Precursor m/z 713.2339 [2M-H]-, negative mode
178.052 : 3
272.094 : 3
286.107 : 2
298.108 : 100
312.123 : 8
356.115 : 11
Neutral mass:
357.1212
Molecular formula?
C19H19NO6
What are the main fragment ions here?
356.115 C19H18NO6-, 312.123 C18H18NO4-, 298.108 C17H16NO4-
Annotation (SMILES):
O=C(O)COc1ccc(CCNC(=O)c2cccc3c2OCCO3)cc1
Instrument:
Bruker timsTOF Pro 2
CE:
60 eV
CCS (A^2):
257.4
